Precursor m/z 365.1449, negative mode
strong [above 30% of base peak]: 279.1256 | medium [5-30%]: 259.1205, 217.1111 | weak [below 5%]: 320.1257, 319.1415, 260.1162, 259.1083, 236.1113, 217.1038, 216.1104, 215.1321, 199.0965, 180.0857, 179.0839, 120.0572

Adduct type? [M+HCOO]-. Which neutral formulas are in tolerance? C14H24O8 (-1.3 ppm), C10H20F4N4O3 (-1.4 ppm), C13H19F3N4O2 (+2.1 ppm), C10H20N6O6 (+7.1 ppm); 35 CHNOPSFCl formulas within 10 ppm. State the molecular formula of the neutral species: C13H19F3N4O2. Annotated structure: NC(=O)CC1(O)CCCN(Cc2nccn2CC(F)(F)F)C1. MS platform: Bruker timsTOF Pro 2. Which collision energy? 20 eV. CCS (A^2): 182.4.
